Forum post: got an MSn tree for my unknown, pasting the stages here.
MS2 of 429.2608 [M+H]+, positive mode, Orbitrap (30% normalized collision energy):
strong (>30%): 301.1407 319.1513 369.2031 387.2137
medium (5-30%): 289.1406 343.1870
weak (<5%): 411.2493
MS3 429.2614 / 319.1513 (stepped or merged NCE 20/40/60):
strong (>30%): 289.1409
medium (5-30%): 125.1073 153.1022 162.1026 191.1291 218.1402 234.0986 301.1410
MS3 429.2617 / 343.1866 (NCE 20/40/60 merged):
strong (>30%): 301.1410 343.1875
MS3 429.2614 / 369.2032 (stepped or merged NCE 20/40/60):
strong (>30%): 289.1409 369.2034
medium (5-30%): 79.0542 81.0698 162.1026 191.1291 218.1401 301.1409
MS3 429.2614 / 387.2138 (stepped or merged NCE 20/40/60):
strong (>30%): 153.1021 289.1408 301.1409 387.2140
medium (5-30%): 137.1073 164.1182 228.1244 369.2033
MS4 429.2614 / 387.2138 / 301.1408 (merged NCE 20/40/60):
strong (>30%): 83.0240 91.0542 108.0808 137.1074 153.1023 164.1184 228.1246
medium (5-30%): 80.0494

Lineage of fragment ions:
C22H33N6O3+, minus C5H10O gives C17H23N6O2+
C22H33N6O3+, minus C3H8O gives C19H25N6O2+
C22H33N6O3+, minus C3H6 gives C19H27N6O3+, minus C5H10O gives C14H17N6O2+
1. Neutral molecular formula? C22H32N6O3
2. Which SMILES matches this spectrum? C(=O)(Cn1c(=O)c2c(nc(-n3nc(CC)cc3CC)n2C(C)C)n(C)c1=O)C(C)(C)C
